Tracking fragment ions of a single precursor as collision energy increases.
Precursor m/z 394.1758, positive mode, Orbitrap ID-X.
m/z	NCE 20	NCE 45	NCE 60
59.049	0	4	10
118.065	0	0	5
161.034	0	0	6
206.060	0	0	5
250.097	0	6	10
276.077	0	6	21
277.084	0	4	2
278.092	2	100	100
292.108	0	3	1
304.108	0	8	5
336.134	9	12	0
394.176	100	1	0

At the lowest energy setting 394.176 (C22H24N3O4+) is the base peak; at the highest, 278.092 (C16H12N3O2+) is.
Q: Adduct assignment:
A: [M+H]+
Q: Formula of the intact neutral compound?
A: C22H23N3O4
Q: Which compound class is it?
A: Diazanaphthalenes / Benzodiazines
Q: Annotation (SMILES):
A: C#Cc1cccc(Nc2ncnc3cc(OCCOC)c(OCCOC)cc23)c1
Q: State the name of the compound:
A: Erlotinib
